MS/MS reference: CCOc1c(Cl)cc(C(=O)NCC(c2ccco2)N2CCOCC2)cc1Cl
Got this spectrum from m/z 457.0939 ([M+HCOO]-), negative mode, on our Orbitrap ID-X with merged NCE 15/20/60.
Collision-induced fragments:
(411.0884 100%) "C19H21Cl2N2O4-"|(215.9617 28%) "C8H4Cl2NO2-"|(182.0013 4%) "C8H5ClNO2-"|(160.9561 35%) "C6H3Cl2O-"|(44.9977 32%)
